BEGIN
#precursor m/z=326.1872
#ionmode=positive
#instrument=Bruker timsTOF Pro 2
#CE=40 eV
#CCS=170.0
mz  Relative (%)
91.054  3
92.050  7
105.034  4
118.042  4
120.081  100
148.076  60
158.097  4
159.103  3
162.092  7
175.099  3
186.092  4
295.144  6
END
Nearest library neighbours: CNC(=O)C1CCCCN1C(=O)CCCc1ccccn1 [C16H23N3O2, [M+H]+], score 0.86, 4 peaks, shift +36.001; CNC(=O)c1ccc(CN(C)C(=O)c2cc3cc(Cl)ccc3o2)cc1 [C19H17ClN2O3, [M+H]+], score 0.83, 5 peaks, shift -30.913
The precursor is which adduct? [M+H]+
Anyone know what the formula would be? C19H23N3O2
Main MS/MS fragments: 295.144 C18H19N2O2+; 186.092 C12H12NO+; 162.092 C10H12NO+; 158.097 C11H12N+; 148.076 C9H10NO+; 120.081 C8H10N+; 105.034 C7H5O+; 92.050 C6H6N+
Neutral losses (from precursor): CH5N (methylamine) to 295.144
Structure, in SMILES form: CNC(=O)c1ccc(CNC2CCCOC2c2ccncc2)cc1
